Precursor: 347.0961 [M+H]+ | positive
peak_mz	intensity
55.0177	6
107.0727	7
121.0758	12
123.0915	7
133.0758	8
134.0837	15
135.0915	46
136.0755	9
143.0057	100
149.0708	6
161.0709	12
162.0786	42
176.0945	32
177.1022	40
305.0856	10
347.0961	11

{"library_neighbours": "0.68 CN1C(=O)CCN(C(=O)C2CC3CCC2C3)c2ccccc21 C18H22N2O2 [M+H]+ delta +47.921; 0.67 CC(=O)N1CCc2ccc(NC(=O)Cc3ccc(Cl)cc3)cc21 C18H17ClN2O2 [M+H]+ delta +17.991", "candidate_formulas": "C11H15F5N4OS (+0.4 ppm), C18H16ClFN2O2 (+1.1 ppm), C10H20ClFN4O4S (+3.0 ppm); 52 CHNOPSFCl formulas within 5 ppm", "formula": "C18H16ClFN2O2", "precursor_ion": "C18H17ClFN2O2+", "fragments": "177.1022 C10H13N2O+, 176.0945 C10H12N2O+, 162.0786 C9H10N2O+, 143.0057 C7H5ClF+, 135.0915 C8H11N2+", "smiles": "CN1C(=O)CCc2cc(NC(=O)Cc3c(F)cccc3Cl)ccc21", "name": "2-(2-CHLORO-6-FLUOROPHENYL)-N-(1-METHYL-2-OXO-1,2,3,4-TETRAHYDROQUINOLIN-6-YL)ACETAMIDE", "instrument": "Orbitrap ID-X", "collision_energy": "60% (normalized)"}
